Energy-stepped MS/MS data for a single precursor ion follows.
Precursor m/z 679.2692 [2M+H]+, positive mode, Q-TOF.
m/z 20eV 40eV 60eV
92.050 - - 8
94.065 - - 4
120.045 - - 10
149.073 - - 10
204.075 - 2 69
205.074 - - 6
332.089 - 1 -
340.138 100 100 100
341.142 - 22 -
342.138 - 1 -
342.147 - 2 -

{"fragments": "340.138 C15H17F3N5O+; 204.075 C8H9F3N3+", "formula": "C15H16F3N5O", "smiles": "Cc1cccc(C(=O)NCc2nnc3n2CCC(C(F)(F)F)C3)n1"}
